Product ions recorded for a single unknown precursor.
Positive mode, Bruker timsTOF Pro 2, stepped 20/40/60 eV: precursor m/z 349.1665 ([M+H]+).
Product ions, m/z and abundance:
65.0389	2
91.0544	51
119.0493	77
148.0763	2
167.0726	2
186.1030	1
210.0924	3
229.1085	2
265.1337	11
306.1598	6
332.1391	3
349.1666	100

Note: [M+H]+ assumed; M = 349.1665 - 1.0073 = 348.1592 Da.
Against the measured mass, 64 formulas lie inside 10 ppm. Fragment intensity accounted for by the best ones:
C12H22ClFN8O +0.9 ppm, 99%
C11H22FN8O2P +1.4 ppm, 100%
C20H20N4O2 +1.7 ppm, 100%
C10H18F2N10O2 +2.9 ppm, 100%
C13H17FN10O +6.1 ppm, 98%
Equal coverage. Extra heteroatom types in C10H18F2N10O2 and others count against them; C20H20N4O2 stands (+1.7 ppm, RDBE 13).
Explaining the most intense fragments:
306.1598 C19H20N3O+, loss of isocyanic acid (CHNO)
119.0493 C8H7O+, loss of C12H14N4O
91.0544 C7H7+, loss of C13H14N4O2
Possible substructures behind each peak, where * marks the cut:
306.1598 *c1cnn(-c2ccc(NC(=O)c3ccc(C)cc3)cc2)c1CC
119.0493 *C(=O)c1ccc(C)cc1
91.0544 *c1ccc(C)cc1
Assigned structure O=C(N)c1cnn(-c2ccc(NC(=O)c3ccc(C)cc3)cc2)c1CC; molecular formula C20H20N4O2.
